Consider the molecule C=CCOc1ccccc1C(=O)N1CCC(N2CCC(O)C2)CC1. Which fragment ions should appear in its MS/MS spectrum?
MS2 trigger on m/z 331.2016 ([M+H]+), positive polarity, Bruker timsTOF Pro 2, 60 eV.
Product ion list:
Big peaks, 30-100%: 105.0702 [C8H9+]; 115.0550 [C9H7+]; 133.0283 [C8H5O2+]; 77.0386 [C6H5+]; 79.0543 [C6H7+]; 91.0542 [C7H7+]
Mid-size peaks, 5-30%: 103.0539 [C8H7+]; 105.0334 [C7H5O+]; 121.0284 [C7H5O2+]; 126.0913 [C7H12NO+]; 108.0805 [C7H10N+]; 98.0601 [C5H8NO+]
Ion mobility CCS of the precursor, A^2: 172.9
